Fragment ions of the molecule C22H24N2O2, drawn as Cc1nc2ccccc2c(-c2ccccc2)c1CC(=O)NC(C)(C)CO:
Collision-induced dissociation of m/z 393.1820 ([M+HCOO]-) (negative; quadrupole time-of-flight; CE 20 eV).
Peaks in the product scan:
# Major (over 30%)
232.1131	347.1758
# Moderate (5 to 30%)
114.0557
CCS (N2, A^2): 199.1
